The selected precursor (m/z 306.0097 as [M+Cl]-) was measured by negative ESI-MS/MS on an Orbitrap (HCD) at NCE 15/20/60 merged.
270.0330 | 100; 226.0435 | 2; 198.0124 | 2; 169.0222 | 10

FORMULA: C12H11ClFNO3
FRAGMENTS: 270.0330 C12H10ClFNO3-; 169.0222 C9H7ClF-
SMILES: CN1C(=O)CC(C(=O)O)C1c1ccc(Cl)c(F)c1
